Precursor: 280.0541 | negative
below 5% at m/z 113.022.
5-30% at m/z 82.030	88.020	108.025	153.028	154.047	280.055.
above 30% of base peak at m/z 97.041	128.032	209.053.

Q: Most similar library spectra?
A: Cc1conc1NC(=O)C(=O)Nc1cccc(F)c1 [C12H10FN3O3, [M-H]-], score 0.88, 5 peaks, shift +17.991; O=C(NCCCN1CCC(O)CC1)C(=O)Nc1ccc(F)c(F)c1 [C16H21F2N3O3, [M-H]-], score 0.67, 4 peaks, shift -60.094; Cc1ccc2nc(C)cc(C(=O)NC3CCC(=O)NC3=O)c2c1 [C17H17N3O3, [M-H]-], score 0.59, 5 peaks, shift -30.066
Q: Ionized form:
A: [M-H]-
Q: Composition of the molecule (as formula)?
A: C12H9F2N3O3
Q: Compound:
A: N'-(3,4-difluorophenyl)-N-(5-methyl-1,2-oxazol-3-yl)ethanediamide
Q: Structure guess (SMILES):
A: Cc1cc(NC(=O)C(=O)Nc2ccc(F)c(F)c2)no1
Q: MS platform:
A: Bruker timsTOF Pro 2
Q: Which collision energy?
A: 20/40/60 eV combined
Q: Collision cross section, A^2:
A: 161.1
